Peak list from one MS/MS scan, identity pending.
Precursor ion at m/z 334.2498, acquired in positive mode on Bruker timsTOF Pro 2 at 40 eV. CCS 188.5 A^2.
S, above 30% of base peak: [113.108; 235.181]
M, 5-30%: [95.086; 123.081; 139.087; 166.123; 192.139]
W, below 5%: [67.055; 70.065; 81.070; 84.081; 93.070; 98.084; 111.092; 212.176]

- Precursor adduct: [M+H]+
- From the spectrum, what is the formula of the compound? C19H31N3O2
- Proposed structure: CC(C(=O)N1CCCC1)N1CCN(C(=O)CC2=CCCCC2)CC1
